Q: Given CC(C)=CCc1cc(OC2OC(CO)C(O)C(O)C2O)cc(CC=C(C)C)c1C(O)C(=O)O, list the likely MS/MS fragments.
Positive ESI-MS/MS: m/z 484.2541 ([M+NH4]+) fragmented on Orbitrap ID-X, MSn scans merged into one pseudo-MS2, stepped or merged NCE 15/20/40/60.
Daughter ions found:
- Major: 287.164 [C18H23O3+]
- Moderate: 69.070 [C5H9+] 91.054 [C7H7+] 142.078 185.096 [C13H13O+] 217.086 [C13H13O3+] 231.102 [C14H15O3+] 241.159 [C17H21O+]
